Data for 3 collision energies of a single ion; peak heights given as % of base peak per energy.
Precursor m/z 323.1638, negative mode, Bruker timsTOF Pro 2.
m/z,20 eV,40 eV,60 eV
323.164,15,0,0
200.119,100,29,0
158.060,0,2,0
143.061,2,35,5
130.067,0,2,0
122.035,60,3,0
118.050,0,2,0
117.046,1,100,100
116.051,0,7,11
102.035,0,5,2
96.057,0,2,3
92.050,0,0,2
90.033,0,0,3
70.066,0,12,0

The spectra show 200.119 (C12H14N3-) as the strongest signal at low energy, with 117.046 (C7H5N2-) taking its place at high energy.
Which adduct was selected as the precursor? [M-H]-
Write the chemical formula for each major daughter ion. 200.119 C12H14N3-; 143.061 C9H7N2-; 122.035 C5H4N3O-; 117.046 C7H5N2-; 116.051 C8H6N-; 70.066 C4H8N-
Deduce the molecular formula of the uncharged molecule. C17H20N6O
Molecular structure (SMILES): N#Cc1ccccc1N1CCCN(C(=O)NCc2cc[nH]n2)CC1
Name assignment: 4-(2-cyanophenyl)-N-[(1H-pyrazol-3-yl)methyl]-1,4-diazepane-1-carboxamide
